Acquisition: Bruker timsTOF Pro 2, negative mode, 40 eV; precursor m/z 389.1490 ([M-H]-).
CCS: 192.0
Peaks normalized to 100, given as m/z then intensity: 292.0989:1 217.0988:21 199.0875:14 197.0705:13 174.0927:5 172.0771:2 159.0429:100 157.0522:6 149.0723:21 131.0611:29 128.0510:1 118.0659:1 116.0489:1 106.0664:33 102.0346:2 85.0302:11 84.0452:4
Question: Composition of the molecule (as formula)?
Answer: C21H21F3N2O2
Question: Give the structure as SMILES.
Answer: CN(C(=O)C1CC1)c1ccccc1C(=O)NCCc1ccc(C(F)(F)F)cc1
